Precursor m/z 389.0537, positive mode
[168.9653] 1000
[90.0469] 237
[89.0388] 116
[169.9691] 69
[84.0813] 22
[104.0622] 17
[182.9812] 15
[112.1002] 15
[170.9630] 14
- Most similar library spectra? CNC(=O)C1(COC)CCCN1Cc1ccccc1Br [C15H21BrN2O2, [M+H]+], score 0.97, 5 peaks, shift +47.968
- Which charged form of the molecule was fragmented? [M+H]+
- Formula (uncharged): C15H21BrN2O3S
- What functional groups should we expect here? amide; sulfone; secondary amine; benzene ring; piperazine; aryl bromide
- Give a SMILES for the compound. CC1CN(C(=O)CS(=O)(=O)Cc2cccc(Br)c2)CC(C)N1
- Which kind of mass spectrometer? Bruker timsTOF Pro 2
- CE: 60 eV
- CCS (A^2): 178.1
